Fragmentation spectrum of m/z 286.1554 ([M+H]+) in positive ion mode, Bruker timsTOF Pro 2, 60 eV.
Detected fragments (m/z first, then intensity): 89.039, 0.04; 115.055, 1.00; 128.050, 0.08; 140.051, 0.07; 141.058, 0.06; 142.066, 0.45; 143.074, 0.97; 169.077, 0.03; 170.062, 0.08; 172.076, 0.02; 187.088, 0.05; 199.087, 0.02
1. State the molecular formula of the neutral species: C16H19N3O2
2. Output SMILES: Cc1ccc2cc(C(=O)NCC3CNCCO3)ccc2n1
